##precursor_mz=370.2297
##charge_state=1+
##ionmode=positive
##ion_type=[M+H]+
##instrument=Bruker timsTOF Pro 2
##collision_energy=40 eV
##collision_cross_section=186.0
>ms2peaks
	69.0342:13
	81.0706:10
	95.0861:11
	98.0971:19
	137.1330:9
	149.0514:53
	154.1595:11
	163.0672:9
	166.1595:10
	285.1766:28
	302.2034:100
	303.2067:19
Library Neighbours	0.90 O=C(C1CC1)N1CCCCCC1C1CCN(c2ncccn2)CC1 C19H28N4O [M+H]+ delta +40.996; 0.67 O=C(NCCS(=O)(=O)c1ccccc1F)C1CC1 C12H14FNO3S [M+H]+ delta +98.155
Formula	C22H28FN3O
Fragments	302.2034 C18H25FN3+; 285.1766 C18H22FN2+; 154.1595 C10H20N+; 149.0514 C8H6FN2+; 98.0971 C6H12N+; 95.0861 C7H11+; 81.0706 C6H9+; 69.0342 C4H5O+
Smiles	N#Cc1c(F)cccc1N1CCC(C2CCCCCN2C(=O)C2CC2)CC1
